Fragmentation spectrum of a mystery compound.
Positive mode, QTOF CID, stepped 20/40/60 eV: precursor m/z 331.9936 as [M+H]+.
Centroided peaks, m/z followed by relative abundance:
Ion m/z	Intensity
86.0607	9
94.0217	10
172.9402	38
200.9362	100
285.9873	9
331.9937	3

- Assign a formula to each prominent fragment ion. 285.9873 C11H10BrFNO2+; 200.9362 C7H3BrFO+; 172.9402 C6H3BrF+; 94.0217 C6H3F+; 86.0607 C4H8NO+
- Any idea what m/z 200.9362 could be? C7H3BrFO+
- Proposed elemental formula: C12H11BrFNO4
- Detected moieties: carboxylic acid; amide; benzene ring; morpholine; aryl fluoride; aryl bromide
- Which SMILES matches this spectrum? O=C(O)C1COCCN1C(=O)c1ccc(Br)c(F)c1
